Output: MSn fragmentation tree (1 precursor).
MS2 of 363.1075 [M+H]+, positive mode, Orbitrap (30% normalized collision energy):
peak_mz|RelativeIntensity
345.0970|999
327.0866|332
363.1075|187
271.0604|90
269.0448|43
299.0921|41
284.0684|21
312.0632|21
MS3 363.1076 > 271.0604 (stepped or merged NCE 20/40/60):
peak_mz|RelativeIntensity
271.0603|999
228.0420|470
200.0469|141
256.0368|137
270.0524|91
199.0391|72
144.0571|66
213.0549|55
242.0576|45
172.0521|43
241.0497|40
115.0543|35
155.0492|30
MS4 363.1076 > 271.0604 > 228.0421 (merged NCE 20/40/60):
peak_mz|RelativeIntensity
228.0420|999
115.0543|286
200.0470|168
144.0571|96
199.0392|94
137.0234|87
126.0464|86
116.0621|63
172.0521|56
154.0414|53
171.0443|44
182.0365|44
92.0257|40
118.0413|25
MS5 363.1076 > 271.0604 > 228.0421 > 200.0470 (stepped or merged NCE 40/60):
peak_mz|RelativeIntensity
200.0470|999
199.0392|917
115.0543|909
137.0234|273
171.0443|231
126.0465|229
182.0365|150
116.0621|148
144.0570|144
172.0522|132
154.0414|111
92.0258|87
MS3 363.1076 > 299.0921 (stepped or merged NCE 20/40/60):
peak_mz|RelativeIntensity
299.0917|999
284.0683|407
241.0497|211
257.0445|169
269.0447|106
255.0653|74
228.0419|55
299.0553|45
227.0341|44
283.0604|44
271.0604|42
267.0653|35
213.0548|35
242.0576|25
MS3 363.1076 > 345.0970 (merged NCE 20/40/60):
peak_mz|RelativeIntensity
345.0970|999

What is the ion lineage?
C18H19O8+ -(C3H8O3)-> C15H11O5+ -(C2H3O)-> C13H8O4+ -(CO)-> C12H8O3+
C18H19O8+ -(CH4O3)-> C17H15O5+
C18H19O8+ -(H2O)-> C18H17O7+
1. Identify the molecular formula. C18H18O8
2. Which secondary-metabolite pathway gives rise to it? Polyketides > Xanthones
3. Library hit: Secosterigmatocystin
4. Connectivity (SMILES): COc1cc(O)c(C(CO)C(O)CO)c2oc3cccc(O)c3c(=O)c12
5. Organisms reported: Bipolaris sorokiniana, Aspergillus nidulans
